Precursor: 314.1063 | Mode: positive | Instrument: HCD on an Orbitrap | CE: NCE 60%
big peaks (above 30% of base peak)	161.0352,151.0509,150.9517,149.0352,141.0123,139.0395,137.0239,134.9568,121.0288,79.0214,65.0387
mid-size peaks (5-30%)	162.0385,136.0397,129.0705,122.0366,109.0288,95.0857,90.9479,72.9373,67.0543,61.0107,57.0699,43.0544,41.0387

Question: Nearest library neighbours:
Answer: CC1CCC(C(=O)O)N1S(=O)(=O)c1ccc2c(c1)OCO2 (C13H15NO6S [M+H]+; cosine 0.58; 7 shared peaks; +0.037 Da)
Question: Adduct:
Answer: [M+H]+
Question: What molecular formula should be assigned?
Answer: C14H19NO5S
Question: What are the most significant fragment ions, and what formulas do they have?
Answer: 122.0366 C7H6O2+, 121.0288 C7H5O2+, 95.0857 C7H11+, 67.0543 C5H7+, 65.0387 C5H5+
Question: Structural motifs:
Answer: amide; sulfonamide; benzene ring
Question: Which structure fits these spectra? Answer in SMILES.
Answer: CC(C)C(C)CC(=O)NS(=O)(=O)c1ccc2c(c1)OCO2
